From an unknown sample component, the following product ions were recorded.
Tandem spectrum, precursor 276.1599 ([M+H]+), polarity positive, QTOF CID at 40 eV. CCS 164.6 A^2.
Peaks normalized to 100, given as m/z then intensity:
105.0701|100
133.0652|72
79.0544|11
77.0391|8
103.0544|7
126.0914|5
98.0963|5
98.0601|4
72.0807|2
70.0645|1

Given [M+H]+, one obtains M = 276.1599 - 1.0073 = 275.1526 Da.
Only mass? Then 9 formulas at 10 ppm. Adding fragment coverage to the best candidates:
C9H21N7OS -0.7 ppm, 63%
C16H21NO3 +1.7 ppm, 99%
C10H22N5O2P +5.5 ppm, 63%
Top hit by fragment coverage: C16H21NO3 [+1.7 ppm, RDBE 7]
Main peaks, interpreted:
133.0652 C9H9O+, loss of C7H13NO2
126.0914 C7H12NO+, loss of C9H10O2
105.0701 C8H9+, loss of C8H13NO3
103.0544 C8H7+, loss of C8H15NO3
98.0963 C6H12N+, loss of C10H10O3
98.0601 C5H8NO+, loss of C11H14O2
79.0544 C6H7+, loss of C10H15NO3
77.0391 C6H5+, loss of C10H17NO3; phenyl
Fragmentation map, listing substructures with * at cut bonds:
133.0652 *C(=O)c1cccc(C)c1C
126.0914 *CC1CC(=O)N(CC)C1
105.0701 *c1cccc(C)c1C
103.0544 *c1cccc(C)c1C
The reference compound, CCN1CC(COC(=O)c2cccc(C)c2C)CC1=O, has the formula C16H21NO3.
